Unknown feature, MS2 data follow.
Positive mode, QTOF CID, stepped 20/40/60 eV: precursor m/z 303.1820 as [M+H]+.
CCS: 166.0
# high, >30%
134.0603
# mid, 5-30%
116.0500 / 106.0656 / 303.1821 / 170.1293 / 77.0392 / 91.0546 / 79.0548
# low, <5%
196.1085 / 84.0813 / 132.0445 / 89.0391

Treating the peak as [M+H]+ leaves a neutral of 303.1820 - 1.0073 = 302.1747 Da.
10 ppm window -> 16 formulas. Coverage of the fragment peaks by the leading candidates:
C9H22N10S -0.8 ppm, 90%
C16H22N4O2 +1.5 ppm, 100%
C11H23ClN8 +4.3 ppm, 89%
C9H19FN10O +6.6 ppm, 90%
C14H21F3N4 +9.6 ppm, 83%
Looks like C16H22N4O2 is the answer: fragments fit, +1.5 ppm, RDBE 8.
Subformula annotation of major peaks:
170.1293 C8H16N3O+, loss of C8H7NO
134.0603 C8H8NO+, loss of C8H15N3O
116.0500 C8H6N+, loss of C8H17N3O2
106.0656 C7H8N+, loss of C9H15N3O2
91.0546 C7H7+, loss of C9H16N4O2
79.0548 C6H7+, loss of C10H16N4O2
77.0392 C6H5+, loss of C10H18N4O2; phenyl
Fragmentation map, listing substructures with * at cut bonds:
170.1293 *N1CCC(N2CCNC2=O)CC1
134.0603 *C(=O)c1ccccc1NC
106.0656 *c1ccccc1NC
79.0548 *c1ccccc1*
Result: 1-{1-[2-(methylamino)benzoyl]piperidin-4-yl}imidazolidin-2-one | C16H22N4O2 | N1(C(=O)c2ccccc2NC)CCC(N2CCNC2=O)CC1
